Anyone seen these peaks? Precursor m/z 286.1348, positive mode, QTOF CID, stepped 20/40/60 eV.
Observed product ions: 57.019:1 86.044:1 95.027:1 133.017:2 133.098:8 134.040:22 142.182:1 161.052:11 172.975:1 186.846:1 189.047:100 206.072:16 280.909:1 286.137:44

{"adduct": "[M+H-CH3OH]+", "fragments": "206.072 C10H9FN3O+, 189.047 C10H6FN2O+, 161.052 C9H6FN2+", "formula": "C17H20FN3O2", "rdbe": "9", "groups": "amide; methoxy; benzene ring; pyrazole; aryl fluoride", "smiles": "COC1CCCCC1NC(=O)c1ccn(-c2cccc(F)c2)n1"}
